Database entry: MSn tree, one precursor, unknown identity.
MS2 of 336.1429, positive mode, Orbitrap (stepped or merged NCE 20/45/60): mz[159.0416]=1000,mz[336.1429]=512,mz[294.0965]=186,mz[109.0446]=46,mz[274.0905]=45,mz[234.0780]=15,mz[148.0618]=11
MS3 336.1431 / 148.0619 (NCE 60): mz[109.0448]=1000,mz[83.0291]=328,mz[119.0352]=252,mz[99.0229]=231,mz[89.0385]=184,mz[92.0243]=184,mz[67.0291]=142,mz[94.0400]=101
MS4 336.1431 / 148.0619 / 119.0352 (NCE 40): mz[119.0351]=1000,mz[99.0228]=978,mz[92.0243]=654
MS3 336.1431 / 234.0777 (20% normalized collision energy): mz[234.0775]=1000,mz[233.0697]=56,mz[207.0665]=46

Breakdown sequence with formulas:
C16H17F3N5+, minus C10H11F3 gives C6H6N5+, minus CH3N gives C5H3N4+
{"adduct": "[M+H]+", "formula": "C16H16F3N5", "smiles": "CC(C)n1cnc2c(NCc3cccc(C(F)(F)F)c3)ncnc21", "name": "Longdaysin"}
